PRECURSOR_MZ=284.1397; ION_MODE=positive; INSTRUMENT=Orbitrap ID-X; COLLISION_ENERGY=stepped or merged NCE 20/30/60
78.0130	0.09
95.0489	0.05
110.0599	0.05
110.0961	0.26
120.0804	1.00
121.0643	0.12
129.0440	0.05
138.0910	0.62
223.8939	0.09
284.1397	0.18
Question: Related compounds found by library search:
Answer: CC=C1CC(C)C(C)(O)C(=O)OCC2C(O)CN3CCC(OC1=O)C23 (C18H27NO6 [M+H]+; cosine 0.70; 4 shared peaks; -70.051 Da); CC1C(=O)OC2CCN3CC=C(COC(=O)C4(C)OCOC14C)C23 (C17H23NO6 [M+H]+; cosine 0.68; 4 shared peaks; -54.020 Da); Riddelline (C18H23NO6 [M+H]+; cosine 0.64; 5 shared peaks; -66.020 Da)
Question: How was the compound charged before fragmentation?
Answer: [M+H-H2O]+
Question: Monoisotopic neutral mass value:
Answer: 301.1426
Question: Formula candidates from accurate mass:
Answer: C16H19N3O3 (+1.2 ppm), C14H21F2N3S (+1.9 ppm), C11H22F3N3OS (-1.9 ppm), C8H23N5O5S (+3.3 ppm); 16 CHNOPSFCl formulas within 5 ppm
Question: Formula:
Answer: C16H19N3O3
Question: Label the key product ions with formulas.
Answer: 138.0910 C8H12NO+; 129.0440 C8H5N2+; 121.0643 C8H9O+; 120.0804 C8H10N+; 110.0961 C7H12N+; 110.0599 C6H8NO+; 95.0489 C6H7O+
Question: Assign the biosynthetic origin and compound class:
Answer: Alkaloids > Anthranilic acid alkaloids > Quinazoline alkaloids
Question: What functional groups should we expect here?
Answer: ketone; alcohol; secondary amine; benzene ring; piperidine; pyrimidine
Question: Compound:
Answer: Febrifugine
Question: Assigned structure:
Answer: O=C(CC1NCCCC1O)Cn1cnc2ccccc2c1=O
Question: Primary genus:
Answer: Hydrangea
